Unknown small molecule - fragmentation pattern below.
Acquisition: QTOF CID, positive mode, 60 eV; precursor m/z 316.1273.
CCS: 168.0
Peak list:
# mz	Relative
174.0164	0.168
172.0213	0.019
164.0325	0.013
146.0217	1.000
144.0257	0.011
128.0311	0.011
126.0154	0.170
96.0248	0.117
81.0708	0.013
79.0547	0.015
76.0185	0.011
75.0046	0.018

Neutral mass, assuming [M+H]+: 316.1273 - 1.0073 = 315.1200 Da.
Even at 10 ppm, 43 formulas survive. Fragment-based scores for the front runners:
C9H22FN5O2S2 +0.4 ppm, 91%
C10H26N3O2PS2 -1.2 ppm, 97%
C9H22N3O7P +1.5 ppm, 90%
C14H16F3N3O2 +1.8 ppm, 100%
C12H13N9O2 +2.5 ppm, 91%
The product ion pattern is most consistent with C14H16F3N3O2 (mass error +1.8 ppm, RDBE 7).
MS2 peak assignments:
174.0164 C7H3F3NO+, loss of C7H14N2O
146.0217 C6H3F3N+, loss of C8H14N2O2
126.0154 C6H2F2N+, loss of C8H15FN2O2
Explained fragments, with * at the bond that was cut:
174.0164 *C(=O)c1ccc(C(F)(F)F)nc1
146.0217 *c1ccc(C(F)(F)F)nc1
The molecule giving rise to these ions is CC1CCC(C(N)=O)CN1C(=O)c1ccc(C(F)(F)F)nc1 (C14H16F3N3O2).
No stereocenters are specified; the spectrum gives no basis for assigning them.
